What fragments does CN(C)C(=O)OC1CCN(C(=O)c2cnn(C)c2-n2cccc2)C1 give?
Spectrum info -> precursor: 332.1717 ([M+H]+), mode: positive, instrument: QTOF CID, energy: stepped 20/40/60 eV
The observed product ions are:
Product m/z	I	Annotation
92.0502	3.8
103.0420	2.7
104.0498	2.6
119.0608	5.6
174.0668	100.0	C9H8N3O+
243.1245	6.9	C13H15N4O+
332.1721	4.9	C16H22N5O3+
CCS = 178.9
